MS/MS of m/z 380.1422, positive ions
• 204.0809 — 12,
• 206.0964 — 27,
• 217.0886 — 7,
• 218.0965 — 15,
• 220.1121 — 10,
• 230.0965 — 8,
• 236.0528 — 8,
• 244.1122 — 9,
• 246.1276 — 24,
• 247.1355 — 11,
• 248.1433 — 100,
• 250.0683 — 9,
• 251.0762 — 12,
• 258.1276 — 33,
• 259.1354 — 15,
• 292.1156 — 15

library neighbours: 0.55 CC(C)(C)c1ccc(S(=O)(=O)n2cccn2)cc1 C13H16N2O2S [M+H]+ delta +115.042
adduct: [M+H]+
neutral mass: 379.1354
formula: C21H21N3O2S
groups: imide; primary amine; aniline nitrogen; thioether; benzene ring; piperidine
smiles: NC1CCCN(c2c(C=C3SC(=O)NC3=O)cccc2-c2ccccc2)C1
instrument: Orbitrap ID-X
collision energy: 60% (normalized)
